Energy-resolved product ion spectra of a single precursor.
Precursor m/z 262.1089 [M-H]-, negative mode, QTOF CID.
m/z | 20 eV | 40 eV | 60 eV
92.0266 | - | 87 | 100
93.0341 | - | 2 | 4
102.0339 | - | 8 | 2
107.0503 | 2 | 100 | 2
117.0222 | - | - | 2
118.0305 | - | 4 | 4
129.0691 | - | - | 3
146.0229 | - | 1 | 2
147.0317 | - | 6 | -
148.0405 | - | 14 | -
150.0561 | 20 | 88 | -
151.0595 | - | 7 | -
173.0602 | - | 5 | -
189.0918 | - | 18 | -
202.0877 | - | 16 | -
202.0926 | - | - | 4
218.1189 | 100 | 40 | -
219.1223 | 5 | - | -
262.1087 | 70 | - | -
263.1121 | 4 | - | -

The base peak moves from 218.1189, C13H16NO2-, at the lowest energy to 92.0266, C6H4O-, at the highest.
1. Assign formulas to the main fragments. 218.1189 C13H16NO2-; 202.0877 C12H12NO2-; 189.0918 C12H13O2-; 150.0561 C8H8NO2-; 148.0405 C8H6NO2-; 107.0503 C7H7O-; 92.0266 C6H4O-
2. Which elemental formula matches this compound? C14H17NO4
3. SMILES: COc1cccc(C(=O)N2CCC(C)(C(=O)O)C2)c1
